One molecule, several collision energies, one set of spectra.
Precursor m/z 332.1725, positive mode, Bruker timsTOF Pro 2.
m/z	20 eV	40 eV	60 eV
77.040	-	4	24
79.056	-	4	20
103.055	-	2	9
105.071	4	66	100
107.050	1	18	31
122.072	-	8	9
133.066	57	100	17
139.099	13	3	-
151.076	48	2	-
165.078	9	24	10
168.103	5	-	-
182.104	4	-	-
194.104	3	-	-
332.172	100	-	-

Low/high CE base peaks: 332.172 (C16H22N5O3+) / 105.071 (C8H9+).
ADDUCT: [M+H]+
FRAGMENTS: 165.078 C7H9N4O+, 151.076 C9H11O2+, 139.099 C6H11N4+, 133.066 C9H9O+, 107.050 C7H7O+, 105.071 C8H9+, 79.056 C6H7+, 77.040 C6H5+
FORMULA: C16H21N5O3
SMILES: O=C(NCc1ccccc1OCCO)NC1CCc2ncnn2C1
